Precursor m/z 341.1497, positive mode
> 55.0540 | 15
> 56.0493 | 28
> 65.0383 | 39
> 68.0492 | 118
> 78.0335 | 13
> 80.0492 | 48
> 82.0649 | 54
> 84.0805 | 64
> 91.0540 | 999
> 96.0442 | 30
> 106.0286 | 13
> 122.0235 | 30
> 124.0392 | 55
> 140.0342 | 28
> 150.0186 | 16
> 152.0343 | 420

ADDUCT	[M+H]+
FORMULA	C19H20N2O4
PRECURSOR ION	C19H21N2O4+
DIAGNOSTIC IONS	91.0540 = benzyl/tropylium
SMILES	O=C(O)c1cncc(C(=O)N2CCC(COCc3ccccc3)C2)c1
INSTRUMENT	Orbitrap ID-X
COLLISION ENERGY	60% (normalized)
